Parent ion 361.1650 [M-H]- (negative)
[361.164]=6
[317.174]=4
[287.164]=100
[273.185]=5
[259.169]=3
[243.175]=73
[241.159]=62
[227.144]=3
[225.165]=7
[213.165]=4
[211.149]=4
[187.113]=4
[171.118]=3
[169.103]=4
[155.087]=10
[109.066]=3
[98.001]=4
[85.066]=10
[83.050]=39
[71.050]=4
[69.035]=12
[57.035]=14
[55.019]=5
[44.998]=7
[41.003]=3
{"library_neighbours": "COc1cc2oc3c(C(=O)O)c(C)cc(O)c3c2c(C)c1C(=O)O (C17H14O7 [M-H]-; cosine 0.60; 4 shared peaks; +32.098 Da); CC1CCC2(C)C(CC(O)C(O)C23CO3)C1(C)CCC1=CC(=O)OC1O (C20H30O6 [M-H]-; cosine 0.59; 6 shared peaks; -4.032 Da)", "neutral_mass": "362.1729", "candidate_formulas": "C10H24F2N6O6 (-0.7 ppm), C20H26O6 (-1.8 ppm), C16H22F4N4O (-1.9 ppm), C13H26N6O4S (-3.7 ppm), C16H28ClFN4S (+4.3 ppm); 32 CHNOPSFCl formulas within 5 ppm", "formula": "C20H26O6", "precursor_ion": "C20H25O6-", "fragments": "287.164 C18H23O3-, 243.175 C17H23O-, 241.159 C17H21O-, 83.050 C5H7O-, 57.035 C3H5O-", "rdbe": "8", "smiles": "CC1CCC23COC(=O)C2=CC(O)CC3C1(C)CCC1=CC(=O)OC1O", "instrument": "Orbitrap ID-X", "collision_energy": "NCE 45"}
